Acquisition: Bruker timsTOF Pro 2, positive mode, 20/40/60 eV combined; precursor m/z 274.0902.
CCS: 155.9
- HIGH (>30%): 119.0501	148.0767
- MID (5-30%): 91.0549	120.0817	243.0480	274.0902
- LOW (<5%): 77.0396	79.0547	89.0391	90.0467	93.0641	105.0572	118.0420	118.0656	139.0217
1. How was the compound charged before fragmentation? [M+H]+
2. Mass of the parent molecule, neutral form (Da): 273.0823
3. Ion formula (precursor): C15H16NO2S+
4. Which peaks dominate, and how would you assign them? 148.0767 C9H10NO+, 119.0501 C8H7O+, 91.0549 C7H7+
5. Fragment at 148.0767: C9H10NO+
6. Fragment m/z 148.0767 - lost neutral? C6H6OS
7. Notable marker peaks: 91.0549 = benzyl/tropylium, 77.0396 = phenyl
8. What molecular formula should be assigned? C15H15NO2S
9. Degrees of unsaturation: 9
10. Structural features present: amide; phenol; thioether; benzene ring
11. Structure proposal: CNC(=O)c1cccc(CSc2ccccc2O)c1
12. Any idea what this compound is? 3-{[(2-hydroxyphenyl)sulfanyl]methyl}-N-methylbenzamide
